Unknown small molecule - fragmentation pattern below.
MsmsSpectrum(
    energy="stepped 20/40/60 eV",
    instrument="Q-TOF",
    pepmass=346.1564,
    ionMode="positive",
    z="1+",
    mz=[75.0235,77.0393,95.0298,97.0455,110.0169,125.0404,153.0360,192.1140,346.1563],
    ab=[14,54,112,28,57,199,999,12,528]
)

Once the [M+H]+ adduct is accounted for, M = 346.1564 - 1.0073 = 345.1491 Da.
Elemental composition C18H20FN3O3 (+0.7 ppm, RDBE 10), picked from 58 formulas within 10 ppm.
Fragment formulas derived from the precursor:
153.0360 C8H6FO2+, loss of C10H15N3O
125.0404 C7H6FO+, loss of C11H15N3O2
95.0298 C6H4F+, loss of C12H17N3O3
Fragment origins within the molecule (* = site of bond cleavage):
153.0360 *C(=O)c1ccc(F)c(OC)c1
125.0404 *c1ccc(F)c(OC)c1
95.0298 *c1ccc(F)c(*)c1
Everything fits C(=O)(c1ccc(F)c(OC)c1)N1CC2CCCC2(c2nnc(C)o2)C1, a C18H20FN3O3 molecule.
